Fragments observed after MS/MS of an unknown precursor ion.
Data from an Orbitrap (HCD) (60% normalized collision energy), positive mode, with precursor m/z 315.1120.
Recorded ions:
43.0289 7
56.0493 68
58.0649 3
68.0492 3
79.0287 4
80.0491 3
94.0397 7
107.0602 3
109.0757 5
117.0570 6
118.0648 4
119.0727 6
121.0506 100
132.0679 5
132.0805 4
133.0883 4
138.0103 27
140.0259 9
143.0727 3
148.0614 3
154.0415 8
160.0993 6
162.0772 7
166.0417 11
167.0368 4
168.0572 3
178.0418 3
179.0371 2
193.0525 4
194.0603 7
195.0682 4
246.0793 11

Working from [M+H]+: M = 315.1120 - 1.0073 = 314.1047 Da.
Tolerance 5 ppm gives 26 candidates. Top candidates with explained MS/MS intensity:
C15H15ClN6 +0.2 ppm, 100%
C12H18N4O4S -0.5 ppm, 79%
C10H12F2N8O2 -1.3 ppm, 87%
C11H16FN6O2P -2.9 ppm, 100%
C12H16ClFN6O -3.5 ppm, 97%
Coverage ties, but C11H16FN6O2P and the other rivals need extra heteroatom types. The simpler C15H15ClN6 is right (+0.2 ppm; RDBE 11).
Main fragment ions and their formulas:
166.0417 C9H9ClN+, loss of C6H7N5
140.0259 C7H7ClN+, loss of C8H9N5
138.0103 C7H5ClN+, loss of C8H11N5
121.0506 C5H5N4+, loss of C10H11ClN2
56.0493 C3H6N+, loss of C12H10ClN5
In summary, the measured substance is Clc1ccc(N2CCN(c3ccc4nncn4n3)CC2)cc1, of composition C15H15ClN6.
